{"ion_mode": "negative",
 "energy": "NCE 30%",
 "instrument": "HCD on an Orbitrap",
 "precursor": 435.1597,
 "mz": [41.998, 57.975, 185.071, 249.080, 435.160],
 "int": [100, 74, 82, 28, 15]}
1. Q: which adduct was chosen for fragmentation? [M-H]-
2. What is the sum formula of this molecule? C22H24N6O2S
3. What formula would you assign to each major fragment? 249.080 C11H13N4OS-, 41.998 CNO-
4. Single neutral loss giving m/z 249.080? C11H10N2O
5. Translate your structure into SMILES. CC1CCCN(c2nn3c(C(=O)NCCc4c[nH]c5ccccc45)cc(=O)nc3s2)C1
